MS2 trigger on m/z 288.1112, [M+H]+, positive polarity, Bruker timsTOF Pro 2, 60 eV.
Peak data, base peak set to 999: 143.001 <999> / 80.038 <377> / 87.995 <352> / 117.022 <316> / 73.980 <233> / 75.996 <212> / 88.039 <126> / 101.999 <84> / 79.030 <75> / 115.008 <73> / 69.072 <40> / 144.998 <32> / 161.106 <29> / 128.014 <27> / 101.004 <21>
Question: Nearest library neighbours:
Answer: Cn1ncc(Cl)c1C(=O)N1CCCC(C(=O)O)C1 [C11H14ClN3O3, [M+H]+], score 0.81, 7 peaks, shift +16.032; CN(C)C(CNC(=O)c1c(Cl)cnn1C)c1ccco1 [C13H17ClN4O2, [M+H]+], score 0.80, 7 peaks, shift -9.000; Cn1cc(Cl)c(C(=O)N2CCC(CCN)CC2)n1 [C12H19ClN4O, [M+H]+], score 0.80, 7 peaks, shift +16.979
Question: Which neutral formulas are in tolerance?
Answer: C7H15F2N5O5 (-0.7 ppm), C12H18ClN3O3 (+0.9 ppm), C8H16F3N5OS (+4.0 ppm), C10H14F5N3O (-6.2 ppm), C13H21NO2S2 (+8.9 ppm); 29 CHNOPSFCl formulas within 10 ppm
Question: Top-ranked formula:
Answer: C12H18ClN3O3
Question: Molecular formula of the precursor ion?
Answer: C12H19ClN3O3+
Question: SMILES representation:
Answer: CC(C)CC(C(=O)O)N(C)C(=O)c1c(Cl)cnn1C
Question: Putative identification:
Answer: (2S)-2-[1-(4-chloro-1-methyl-1H-pyrazol-5-yl)-N-methylformamido]-4-methylpentanoic acid
